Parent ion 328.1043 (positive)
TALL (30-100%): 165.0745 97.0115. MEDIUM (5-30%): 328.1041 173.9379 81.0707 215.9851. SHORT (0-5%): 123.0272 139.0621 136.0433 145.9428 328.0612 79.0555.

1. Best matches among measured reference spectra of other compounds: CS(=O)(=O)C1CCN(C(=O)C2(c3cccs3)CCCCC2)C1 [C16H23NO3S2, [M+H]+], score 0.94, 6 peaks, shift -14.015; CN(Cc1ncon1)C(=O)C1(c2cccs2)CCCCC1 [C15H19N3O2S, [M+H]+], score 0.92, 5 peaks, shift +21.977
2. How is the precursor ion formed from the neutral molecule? [M+H]+
3. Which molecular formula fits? C15H21NO3S2
4. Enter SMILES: CS(=O)(=O)C1CN(C(=O)C2(c3cccs3)CCCCC2)C1
5. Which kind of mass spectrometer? Bruker timsTOF Pro 2
6. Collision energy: 20/40/60 eV combined
7. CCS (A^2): 172.5
